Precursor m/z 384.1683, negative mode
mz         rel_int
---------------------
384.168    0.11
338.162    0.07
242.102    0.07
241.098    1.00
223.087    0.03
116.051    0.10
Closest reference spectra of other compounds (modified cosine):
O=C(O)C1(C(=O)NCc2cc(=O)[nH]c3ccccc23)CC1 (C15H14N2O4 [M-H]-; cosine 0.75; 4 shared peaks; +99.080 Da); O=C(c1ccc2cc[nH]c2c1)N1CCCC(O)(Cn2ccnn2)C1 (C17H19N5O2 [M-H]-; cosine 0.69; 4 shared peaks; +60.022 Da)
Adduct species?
[M+HCOO]-
Which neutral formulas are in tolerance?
C15H30FNO2S2 (-0.3 ppm), C9H23FN9O2P (+1.4 ppm), C18H21N5O2 (+1.7 ppm); 33 CHNOPSFCl formulas within 10 ppm
Anyone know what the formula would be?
C18H21N5O2
Precursor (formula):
C19H22N5O4-
Neutral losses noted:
CH2O2 (formic acid from the adduct) to 338.162
rdbe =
11
Functional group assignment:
amide, alcohol, nitrile, benzene ring, piperidine
Resolved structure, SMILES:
C(=O)(c1ccc(C#N)cc1C)N1CCCC(O)(Cc2nncn2C)C1
MS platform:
Bruker timsTOF Pro 2
Collision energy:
20/40/60 eV combined
CCS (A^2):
186.9
